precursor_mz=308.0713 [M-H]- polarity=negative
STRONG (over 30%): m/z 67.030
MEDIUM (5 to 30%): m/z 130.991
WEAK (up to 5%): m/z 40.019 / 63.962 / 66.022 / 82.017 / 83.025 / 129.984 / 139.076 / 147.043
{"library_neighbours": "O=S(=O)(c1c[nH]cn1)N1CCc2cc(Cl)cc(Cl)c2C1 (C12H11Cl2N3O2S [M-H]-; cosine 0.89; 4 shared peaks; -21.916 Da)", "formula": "C13H15N3O4S", "fragments": "130.991 C3H3N2O2S-; 67.030 C3H3N2-", "smiles": "CC(C)(C(=O)O)c1ccc(NS(=O)(=O)c2cnc[nH]2)cc1", "instrument": "Orbitrap ID-X", "collision_energy": "NCE 60"}
